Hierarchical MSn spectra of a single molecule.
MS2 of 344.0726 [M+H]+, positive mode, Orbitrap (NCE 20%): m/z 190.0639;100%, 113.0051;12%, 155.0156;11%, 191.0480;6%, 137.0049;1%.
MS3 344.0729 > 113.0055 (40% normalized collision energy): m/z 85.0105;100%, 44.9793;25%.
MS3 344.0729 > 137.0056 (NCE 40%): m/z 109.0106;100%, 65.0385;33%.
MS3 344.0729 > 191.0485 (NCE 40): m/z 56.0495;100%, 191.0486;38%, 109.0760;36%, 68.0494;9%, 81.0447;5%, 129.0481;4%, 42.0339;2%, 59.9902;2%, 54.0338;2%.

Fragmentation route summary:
C13H18N3O4S2+ -(C6H13N3O3S)-> C7H5OS+
Molecular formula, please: C13H17N3O4S2
Resolved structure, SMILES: CCn1cc(S(=O)(=O)NC(CC(=O)O)c2ccsc2)nc1C
